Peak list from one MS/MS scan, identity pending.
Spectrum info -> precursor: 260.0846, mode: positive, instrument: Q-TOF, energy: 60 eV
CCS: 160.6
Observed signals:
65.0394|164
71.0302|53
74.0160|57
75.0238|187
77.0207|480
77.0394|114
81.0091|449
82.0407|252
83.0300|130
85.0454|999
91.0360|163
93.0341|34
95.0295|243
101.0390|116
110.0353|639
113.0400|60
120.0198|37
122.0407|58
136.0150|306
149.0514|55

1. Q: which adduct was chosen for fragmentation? [M+H]+
2. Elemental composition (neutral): C10H11F2N3O3
3. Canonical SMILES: O=C(CC1CC(F)(F)C1)Nc1cc(C(=O)O)[nH]n1
